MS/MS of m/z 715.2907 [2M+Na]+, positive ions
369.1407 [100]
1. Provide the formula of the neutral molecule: C16H21F3N2O3
2. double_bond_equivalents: 6
3. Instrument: Bruker timsTOF Pro 2
4. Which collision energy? 20 eV
5. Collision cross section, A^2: 262.0
